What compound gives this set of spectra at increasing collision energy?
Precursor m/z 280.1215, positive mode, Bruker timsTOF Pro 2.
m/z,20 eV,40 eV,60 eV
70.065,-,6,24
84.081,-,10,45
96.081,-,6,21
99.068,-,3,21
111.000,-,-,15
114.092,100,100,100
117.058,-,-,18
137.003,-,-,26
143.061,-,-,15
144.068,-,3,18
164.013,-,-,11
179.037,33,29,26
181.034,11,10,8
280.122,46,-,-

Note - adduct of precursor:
[M+H]+
Label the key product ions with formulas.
179.037 C9H8ClN2+, 144.068 C9H8N2+, 143.061 C9H7N2+, 114.092 C6H12NO+, 99.068 C5H9NO+, 96.081 C6H10N+, 84.081 C5H10N+, 70.065 C4H8N+
Empirical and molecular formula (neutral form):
C14H18ClN3O
SMILES:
CC1CN(Cc2nc3cc(Cl)ccc3n2C)CCO1
